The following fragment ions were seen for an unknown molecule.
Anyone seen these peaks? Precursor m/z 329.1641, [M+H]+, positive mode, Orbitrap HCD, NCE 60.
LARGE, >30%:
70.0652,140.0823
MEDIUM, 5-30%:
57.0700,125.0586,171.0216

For [M+H]+ the neutral molecule weighs 329.1641 - 1.0073 = 328.1568.
Only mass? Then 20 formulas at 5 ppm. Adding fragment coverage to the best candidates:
C14H24N4O3S -0.3 ppm, 100%
C12H18F2N8O -1.0 ppm, 97%
C9H25ClN8OS +2.3 ppm, 63%
C14H22ClFN6 -3.1 ppm, 59%
C9H19F3N8O2 -4.5 ppm, 97%
The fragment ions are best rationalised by C14H24N4O3S (delta -0.3 ppm, RDBE 5).
Fragment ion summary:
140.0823 C6H10N3O+, loss of C8H15NO2S
70.0652 C4H8N+, loss of C10H17N3O3S; pyrrolinium (proline/pyrrolidine immonium)
57.0700 C4H9+, loss of C10H16N4O3S; butyl cation
Putative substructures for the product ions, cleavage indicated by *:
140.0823 *Oc1ccc(N(C)C)nn1
70.0652 *C1CCN(*)C1
57.0700 *CCCC
Record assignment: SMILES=CCCCS(=O)(=O)N1CCC(Oc2ccc(N(C)C)nn2)C1; formula=C14H24N4O3S
Similar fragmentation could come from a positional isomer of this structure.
